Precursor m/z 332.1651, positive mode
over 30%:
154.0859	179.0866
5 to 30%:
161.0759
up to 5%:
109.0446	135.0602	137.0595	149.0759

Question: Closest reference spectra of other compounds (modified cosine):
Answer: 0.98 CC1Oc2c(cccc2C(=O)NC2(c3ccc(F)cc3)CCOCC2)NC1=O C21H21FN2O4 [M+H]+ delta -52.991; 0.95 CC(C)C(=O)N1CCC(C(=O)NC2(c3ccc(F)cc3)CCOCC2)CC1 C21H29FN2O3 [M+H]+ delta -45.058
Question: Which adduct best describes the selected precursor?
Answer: [M+H]+
Question: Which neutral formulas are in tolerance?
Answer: C13H23FN5O2P (+1.5 ppm), C19H22FNO3 (-1.7 ppm), C10H25N3O9 (-3.8 ppm), C14H25F4NOS (-4.5 ppm), C13H28Cl2FN3O (-4.6 ppm); 22 CHNOPSFCl formulas within 5 ppm
Question: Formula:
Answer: C19H22FNO3
Question: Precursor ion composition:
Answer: C19H23FNO3+
Question: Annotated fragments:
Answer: 179.0866 C11H12FO+; 161.0759 C11H10F+; 154.0859 C8H12NO2+; 149.0759 C10H10F+; 135.0602 C9H8F+
Question: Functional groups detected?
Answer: amide; benzene ring; furan; aryl fluoride
Question: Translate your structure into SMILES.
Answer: C1COCCC1(NC(=O)c1occc1C(C)C)c1cccc(F)c1
Question: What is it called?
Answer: N-[4-(3-fluorophenyl)oxan-4-yl]-3-(propan-2-yl)furan-2-carboxamide
Question: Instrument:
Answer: Orbitrap ID-X
Question: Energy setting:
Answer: NCE 20%
